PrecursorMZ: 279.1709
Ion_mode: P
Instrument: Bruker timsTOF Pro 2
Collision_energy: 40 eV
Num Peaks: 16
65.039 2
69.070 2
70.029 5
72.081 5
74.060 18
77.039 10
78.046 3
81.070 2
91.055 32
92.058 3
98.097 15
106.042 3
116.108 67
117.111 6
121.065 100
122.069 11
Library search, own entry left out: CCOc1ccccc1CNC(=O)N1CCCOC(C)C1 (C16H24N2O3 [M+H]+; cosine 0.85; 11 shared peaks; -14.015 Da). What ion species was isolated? [M+H]+. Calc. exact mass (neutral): 278.1630. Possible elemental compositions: C8H22N8OS (-0.4 ppm), C15H22N2O3 (+2.1 ppm), C9H23N6O2P (+5.8 ppm); 12 CHNOPSFCl formulas within 10 ppm. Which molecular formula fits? C15H22N2O3. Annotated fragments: 121.065 C8H9O+, 116.108 C6H14NO+, 98.097 C6H12N+, 91.055 C7H7+, 77.039 C6H5+, 74.060 C3H8NO+, 72.081 C4H10N+, 70.029 C3H4NO+. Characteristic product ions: 91.055 = benzyl/tropylium; 77.039 = phenyl. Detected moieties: methoxy, urea, benzene ring, morpholine. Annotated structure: C1C(CC)OCCN1C(=O)NCc1cccc(OC)c1.
